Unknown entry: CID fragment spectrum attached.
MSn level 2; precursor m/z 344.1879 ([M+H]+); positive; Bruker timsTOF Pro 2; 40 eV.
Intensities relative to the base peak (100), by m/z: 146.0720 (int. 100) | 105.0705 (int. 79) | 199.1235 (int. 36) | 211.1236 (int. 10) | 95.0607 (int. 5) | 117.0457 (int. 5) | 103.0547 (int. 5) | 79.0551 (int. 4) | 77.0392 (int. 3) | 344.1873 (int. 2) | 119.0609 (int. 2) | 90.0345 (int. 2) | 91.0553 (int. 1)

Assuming [M+H]+, subtracting the adduct gives 344.1879 - 1.0073 = 343.1806 Da for the neutral.
Exam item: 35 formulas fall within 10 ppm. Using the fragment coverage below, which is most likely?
C18H22FN5O -0.6 ppm, 100%
C20H26ClN3 -2.6 ppm, 100%
C21H21N5 +2.7 ppm, 100%
C18H25N5S -7.1 ppm, 100%
Coverage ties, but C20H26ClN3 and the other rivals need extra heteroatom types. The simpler C21H21N5 is right (+2.7 ppm; RDBE 14).
Explaining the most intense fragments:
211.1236 C14H15N2+, loss of C7H7N3
199.1235 C13H15N2+, loss of C8H7N3
146.0720 C8H8N3+, loss of C13H14N2
117.0457 C7H5N2+, loss of C14H17N3
105.0705 C8H9+, loss of C13H13N5
103.0547 C8H7+, loss of C13H15N5
95.0607 C5H7N2+, loss of C16H15N3
79.0551 C6H7+, loss of C15H15N5
Candidate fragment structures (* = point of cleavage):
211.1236 *CCc1c(C*)ncn1CCc1ccccc1
117.0457 *c1cc(C#N)cc(C)n1
105.0705 *CCc1ccccc1
103.0547 *CCc1ccccc1
We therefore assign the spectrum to Cc1cc(C#N)cc(N2CCc3c(ncn3CCc3ccccc3)C2)n1, a compound of formula C21H21N5.
